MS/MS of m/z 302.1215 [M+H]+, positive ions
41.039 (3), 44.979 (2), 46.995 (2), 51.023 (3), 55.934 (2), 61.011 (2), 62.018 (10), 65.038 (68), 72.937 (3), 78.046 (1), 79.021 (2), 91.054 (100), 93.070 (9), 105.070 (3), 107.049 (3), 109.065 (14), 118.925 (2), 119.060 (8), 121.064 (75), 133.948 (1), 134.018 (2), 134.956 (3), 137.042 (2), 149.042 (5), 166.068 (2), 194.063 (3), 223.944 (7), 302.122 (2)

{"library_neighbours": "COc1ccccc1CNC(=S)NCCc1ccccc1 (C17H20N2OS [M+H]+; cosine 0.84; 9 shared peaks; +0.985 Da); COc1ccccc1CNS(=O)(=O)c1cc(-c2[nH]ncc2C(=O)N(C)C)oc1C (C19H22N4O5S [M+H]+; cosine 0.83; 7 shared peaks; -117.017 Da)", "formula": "C17H19NO2S", "fragments": "149.042 C9H9S+; 121.064 C8H9O+; 109.065 C7H9O+; 93.070 C7H9+; 91.054 C7H7+; 65.038 C5H5+", "smiles": "COc1ccccc1CNC(=O)CSc1ccc(C)cc1", "name": "N-(2-methoxybenzyl)-2-[(4-methylphenyl)sulfanyl]acetamide", "instrument": "Orbitrap ID-X, MSn scans merged into one pseudo-MS2", "collision_energy": "merged NCE 15/20/40/60"}
